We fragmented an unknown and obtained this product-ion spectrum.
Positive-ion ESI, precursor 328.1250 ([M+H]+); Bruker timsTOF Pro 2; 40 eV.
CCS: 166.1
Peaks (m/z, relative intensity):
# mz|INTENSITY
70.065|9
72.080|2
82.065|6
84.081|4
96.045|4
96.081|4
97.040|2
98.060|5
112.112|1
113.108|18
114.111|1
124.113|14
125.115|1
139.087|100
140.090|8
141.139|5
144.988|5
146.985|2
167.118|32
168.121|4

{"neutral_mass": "327.1172", "precursor_ion": "C15H23ClN3OS+", "fragments": "167.118 C9H15N2O+; 139.087 C7H11N2O+; 113.108 C6H13N2+", "diagnostic_ions": "70.065 = pyrrolinium (proline/pyrrolidine immonium)", "formula": "C15H22ClN3OS", "rdbe": "6", "groups": "tertiary amine, urea, pyrrolidine, thiophene, aryl chloride", "smiles": "O=C(NCCc1ccc(Cl)s1)N1CCC(N2CCCC2)C1"}
